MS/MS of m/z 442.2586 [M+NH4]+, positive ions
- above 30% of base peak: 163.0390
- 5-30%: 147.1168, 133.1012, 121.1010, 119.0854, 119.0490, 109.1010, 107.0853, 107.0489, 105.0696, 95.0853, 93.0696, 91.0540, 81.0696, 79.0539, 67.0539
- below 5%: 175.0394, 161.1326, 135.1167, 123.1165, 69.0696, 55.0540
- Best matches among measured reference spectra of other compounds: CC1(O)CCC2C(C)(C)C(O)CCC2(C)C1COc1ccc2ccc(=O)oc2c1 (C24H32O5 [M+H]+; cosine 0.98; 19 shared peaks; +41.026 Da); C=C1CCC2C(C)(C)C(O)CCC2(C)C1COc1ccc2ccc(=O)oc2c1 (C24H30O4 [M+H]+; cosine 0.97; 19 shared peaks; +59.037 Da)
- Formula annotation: C26H32O5
- Annotated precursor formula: C26H36NO5+
- Assign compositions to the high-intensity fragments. 163.0390 C9H7O3+; 119.0854 C9H11+; 109.1010 C8H13+; 107.0853 C8H11+; 95.0853 C7H11+
- Name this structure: Coumarin, 7-((decahydro-6-hydroxy-5,5,8a-trimethyl-2-methylene-1-naphthyl)methoxy)-, acetate
- Canonical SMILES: C=C1CCC2C(C)(C)C(OC(C)=O)CCC2(C)C1COc1ccc2ccc(=O)oc2c1
- List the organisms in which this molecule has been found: Ferula assa-foetida, Ferula loscosii, Ferula communis and others
- MS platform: Orbitrap ID-X
- CE: NCE 60%
